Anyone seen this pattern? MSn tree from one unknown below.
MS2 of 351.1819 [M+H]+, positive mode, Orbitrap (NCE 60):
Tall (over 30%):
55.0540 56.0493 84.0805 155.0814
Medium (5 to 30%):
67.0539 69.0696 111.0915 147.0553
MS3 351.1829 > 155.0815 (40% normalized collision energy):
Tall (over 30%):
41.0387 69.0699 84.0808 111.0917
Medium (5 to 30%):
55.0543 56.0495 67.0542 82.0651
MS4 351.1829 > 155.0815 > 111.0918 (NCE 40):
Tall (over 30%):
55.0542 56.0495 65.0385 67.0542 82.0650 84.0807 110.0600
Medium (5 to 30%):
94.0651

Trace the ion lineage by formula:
C17H24FN4O3+ -(C10H13FN2O)-> C7H11N2O2+ -(CO2)-> C6H11N2+
{"formula": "C17H23FN4O3", "smiles": "O=C1NCCCCC1NC(=O)N1CCC(Oc2ncccc2F)CC1"}
